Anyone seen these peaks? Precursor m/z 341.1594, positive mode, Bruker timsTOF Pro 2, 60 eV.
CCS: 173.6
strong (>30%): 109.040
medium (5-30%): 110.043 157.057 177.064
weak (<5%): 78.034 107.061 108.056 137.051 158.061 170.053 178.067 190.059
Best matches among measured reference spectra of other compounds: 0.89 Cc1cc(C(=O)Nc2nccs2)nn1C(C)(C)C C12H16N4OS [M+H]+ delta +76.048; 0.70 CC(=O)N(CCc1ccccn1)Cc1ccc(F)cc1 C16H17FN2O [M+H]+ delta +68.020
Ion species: [M+H]+
Elemental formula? C16H19F3N4O
Present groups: amide, pyridine, pyrazole, trifluoromethyl
Structure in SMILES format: Cc1cc(C(=O)N(CC(F)(F)F)c2ccccn2)nn1C(C)(C)C
Putative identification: 1-tert-butyl-5-methyl-N-(pyridin-2-yl)-N-(2,2,2-trifluoroethyl)-1H-pyrazole-3-carboxamide
